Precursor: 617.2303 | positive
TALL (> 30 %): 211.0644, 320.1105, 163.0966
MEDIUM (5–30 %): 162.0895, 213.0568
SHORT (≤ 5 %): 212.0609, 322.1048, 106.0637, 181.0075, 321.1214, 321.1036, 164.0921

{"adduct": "[2M+Na]+", "formula": "C15H20FNO2S", "fragments": "162.0895 C8H13NNaO+, 106.0637 C5H9NNa+", "smiles": "CC(C(=O)NC1CCCC1)S(=O)Cc1ccc(F)cc1", "instrument": "Bruker timsTOF Pro 2", "collision_energy": "40 eV", "ccs": "251.3"}
